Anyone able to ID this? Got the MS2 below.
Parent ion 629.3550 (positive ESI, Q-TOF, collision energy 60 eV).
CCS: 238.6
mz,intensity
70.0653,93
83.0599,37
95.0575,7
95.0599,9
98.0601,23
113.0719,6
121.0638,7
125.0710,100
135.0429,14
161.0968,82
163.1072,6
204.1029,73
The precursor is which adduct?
[2M+H]+
What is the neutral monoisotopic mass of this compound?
314.1743
Determine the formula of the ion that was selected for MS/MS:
C34H45N8O4+
Which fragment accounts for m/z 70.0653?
C4H8N+
Peaks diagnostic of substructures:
70.0653 = pyrrolinium (proline/pyrrolidine immonium)
Based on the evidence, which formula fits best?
C17H22N4O2
2D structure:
COc1ccc(C2CCCN2C(=O)NCc2c[nH]nc2C)cc1
